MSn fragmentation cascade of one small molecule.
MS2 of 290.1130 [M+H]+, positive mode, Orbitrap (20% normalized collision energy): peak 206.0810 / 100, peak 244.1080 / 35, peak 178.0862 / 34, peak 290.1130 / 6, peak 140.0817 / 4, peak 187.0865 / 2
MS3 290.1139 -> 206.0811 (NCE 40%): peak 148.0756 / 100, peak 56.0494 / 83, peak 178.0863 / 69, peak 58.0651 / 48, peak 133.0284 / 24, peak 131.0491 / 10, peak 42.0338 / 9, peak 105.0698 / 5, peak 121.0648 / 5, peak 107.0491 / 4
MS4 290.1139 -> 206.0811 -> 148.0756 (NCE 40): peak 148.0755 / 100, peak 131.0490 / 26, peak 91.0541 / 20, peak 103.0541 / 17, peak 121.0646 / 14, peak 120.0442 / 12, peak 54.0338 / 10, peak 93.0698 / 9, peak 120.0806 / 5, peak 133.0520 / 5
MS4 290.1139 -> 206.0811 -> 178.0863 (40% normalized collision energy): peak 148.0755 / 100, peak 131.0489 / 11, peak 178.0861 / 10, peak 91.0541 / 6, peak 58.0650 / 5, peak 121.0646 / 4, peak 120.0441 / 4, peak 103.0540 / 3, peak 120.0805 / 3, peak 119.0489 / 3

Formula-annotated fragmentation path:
C14H16N3O4+ -(C3H4N2O)-> C11H12NO3+ -(C2H2O2)-> C9H10NO+
C14H16N3O4+ -(C3H4N2O)-> C11H12NO3+ -(CO)-> C10H12NO2+
- Assigned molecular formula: C14H15N3O4
- Can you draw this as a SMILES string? Cc1nc(CN2CCOc3ccccc3C2C(=O)O)no1
